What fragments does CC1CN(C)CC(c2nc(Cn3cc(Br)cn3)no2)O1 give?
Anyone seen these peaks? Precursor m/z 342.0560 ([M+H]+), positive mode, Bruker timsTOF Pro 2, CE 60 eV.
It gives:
72.082(13) [C4H10N+] 80.038(26) [C4H4N2+] 86.098(25) [C5H12N+] 114.092(13) [C6H12NO+] 131.945(14)
146.956(14) [C3H4BrN2+] 158.956(100) [C4H4BrN2+] 200.978(20) [C5H6BrN4+]
Ion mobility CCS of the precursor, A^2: 179.3
